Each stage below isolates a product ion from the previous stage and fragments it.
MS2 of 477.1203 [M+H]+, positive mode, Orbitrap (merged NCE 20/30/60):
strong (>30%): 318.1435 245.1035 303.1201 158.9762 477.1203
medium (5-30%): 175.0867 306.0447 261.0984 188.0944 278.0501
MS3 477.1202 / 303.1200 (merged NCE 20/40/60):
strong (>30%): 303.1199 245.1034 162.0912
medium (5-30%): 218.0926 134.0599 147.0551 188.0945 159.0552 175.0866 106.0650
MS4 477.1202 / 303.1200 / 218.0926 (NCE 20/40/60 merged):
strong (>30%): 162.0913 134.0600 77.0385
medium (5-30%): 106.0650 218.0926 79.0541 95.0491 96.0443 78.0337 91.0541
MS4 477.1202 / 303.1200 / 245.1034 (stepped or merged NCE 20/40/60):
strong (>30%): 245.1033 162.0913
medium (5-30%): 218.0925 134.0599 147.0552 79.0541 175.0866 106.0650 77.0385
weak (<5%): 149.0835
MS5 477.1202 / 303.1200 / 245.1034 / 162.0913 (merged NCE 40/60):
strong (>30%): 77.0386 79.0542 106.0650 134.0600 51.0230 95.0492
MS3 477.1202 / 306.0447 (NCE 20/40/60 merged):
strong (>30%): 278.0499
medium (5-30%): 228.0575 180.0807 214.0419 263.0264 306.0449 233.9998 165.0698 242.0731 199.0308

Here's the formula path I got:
C21H23Cl2N6O3+, minus C8H8Cl2 gives C13H15N6O3+, minus CH2N2O gives C12H13N4O2+, minus C2HN3O gives C10H12NO+
C21H23Cl2N6O3+, minus C5H9N5O2 gives C16H14Cl2NO+
- Determine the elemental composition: C21H22Cl2N6O3
- Any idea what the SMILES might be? N(N=Cc1ccc(N(CC)CC)cc1OCc1ccc(Cl)cc1Cl)C(=O)c1nonc1N
- Proper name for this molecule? 4-amino-N'-[2-[(2,4-dichlorobenzyl)oxy]-4-(diethylamino)benzylidene]-1,2,5-oxadiazole-3-carbohydrazide
